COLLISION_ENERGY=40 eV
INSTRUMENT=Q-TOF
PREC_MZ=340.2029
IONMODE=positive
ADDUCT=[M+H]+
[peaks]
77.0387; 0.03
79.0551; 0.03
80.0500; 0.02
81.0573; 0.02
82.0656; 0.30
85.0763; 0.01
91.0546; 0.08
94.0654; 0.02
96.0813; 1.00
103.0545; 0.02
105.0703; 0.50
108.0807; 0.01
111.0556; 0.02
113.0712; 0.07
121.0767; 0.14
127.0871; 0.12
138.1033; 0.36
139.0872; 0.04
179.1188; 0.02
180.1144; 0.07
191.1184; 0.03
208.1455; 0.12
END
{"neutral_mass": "339.1947", "precursor_ion": "C20H26N3O2+", "fragments": "138.1033 C7H12N3+; 105.0703 C8H9+; 96.0813 C6H10N+", "diagnostic_ions": "91.0546 = benzyl/tropylium", "formula": "C20H25N3O2", "rdbe": "10", "groups": "amide, benzene ring, pyrrolidine", "smiles": "CC(C)c1nnc(C23CCC2CCN3C(=O)CCc2ccccc2)o1"}
